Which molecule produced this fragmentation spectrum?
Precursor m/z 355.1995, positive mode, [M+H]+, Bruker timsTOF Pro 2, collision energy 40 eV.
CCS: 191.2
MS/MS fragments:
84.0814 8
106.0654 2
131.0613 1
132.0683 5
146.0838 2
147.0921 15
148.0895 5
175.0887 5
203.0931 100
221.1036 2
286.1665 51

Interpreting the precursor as [M+H]+ gives M = 355.1995 - 1.0073, i.e. 354.1922 Da.
42 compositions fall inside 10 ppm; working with C17H22N8O (+1.6 ppm; RDBE 11).
Annotated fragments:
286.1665 C15H20N5O+, loss of C2H3N3
203.0931 C10H11N4O+, loss of C7H12N4
84.0814 C5H10N+, loss of C12H13N7O
The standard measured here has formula C17H22N8O and structure C1CCN(C(=O)c2cc(-c3c(C)nn(C)c3C)n[nH]2)C1Cn1cncn1.
